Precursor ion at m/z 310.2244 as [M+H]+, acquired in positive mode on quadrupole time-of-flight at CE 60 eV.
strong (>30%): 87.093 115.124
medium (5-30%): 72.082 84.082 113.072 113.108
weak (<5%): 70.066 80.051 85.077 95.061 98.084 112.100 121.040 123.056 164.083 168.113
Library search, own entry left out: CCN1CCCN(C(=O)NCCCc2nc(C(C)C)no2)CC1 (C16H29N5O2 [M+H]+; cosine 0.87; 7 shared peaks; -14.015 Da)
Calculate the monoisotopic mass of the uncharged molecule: 309.2165
What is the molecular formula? C15H27N5O2
Major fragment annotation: 115.124 C6H15N2+; 113.108 C6H13N2+; 113.072 C5H9N2O+; 87.093 C4H11N2+; 72.082 C4H10N+
Chemical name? N-[1-(2-methoxyethyl)-3,5-dimethyl-1H-pyrazol-4-yl]-4-methyl-1,4-diazepane-1-carboxamide
Annotation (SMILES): COCCn1nc(C)c(NC(=O)N2CCCN(C)CC2)c1C
